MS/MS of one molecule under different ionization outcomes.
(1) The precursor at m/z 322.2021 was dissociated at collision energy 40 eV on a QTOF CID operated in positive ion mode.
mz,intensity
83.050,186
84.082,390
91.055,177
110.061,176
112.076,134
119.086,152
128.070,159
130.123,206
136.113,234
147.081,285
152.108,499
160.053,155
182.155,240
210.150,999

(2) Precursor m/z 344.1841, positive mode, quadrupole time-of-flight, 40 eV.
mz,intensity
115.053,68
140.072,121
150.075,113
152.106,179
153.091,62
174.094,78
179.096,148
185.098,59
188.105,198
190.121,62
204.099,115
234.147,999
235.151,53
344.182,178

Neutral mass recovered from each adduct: 321.1948 from 322.2021 as [M+H]+; 321.1949 from 344.1841 as [M+Na]+.
Q: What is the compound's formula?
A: C18H27NO4
Q: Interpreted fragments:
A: from the [M+Na]+ precursor, 234.147 C12H21NNaO2+; 188.105 C10H15NNaO+; 179.096 C10H13NO2+; 152.106 C7H15NNaO+; 140.072 C7H10NO2+
Q: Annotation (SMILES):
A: CCOCC1CCN(C(=O)C(Oc2ccccc2)C(C)(C)O)C1
